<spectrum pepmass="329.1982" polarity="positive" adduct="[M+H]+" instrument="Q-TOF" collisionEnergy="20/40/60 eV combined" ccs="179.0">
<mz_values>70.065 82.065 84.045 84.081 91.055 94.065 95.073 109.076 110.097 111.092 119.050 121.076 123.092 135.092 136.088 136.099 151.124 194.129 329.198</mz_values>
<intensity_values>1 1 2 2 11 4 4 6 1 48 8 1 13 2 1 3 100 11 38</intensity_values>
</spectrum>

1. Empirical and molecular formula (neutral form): C18H24N4O2
2. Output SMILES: c12ccccc1OCC2NC(=O)NC(CC)c1c(C)nn(C)c1C
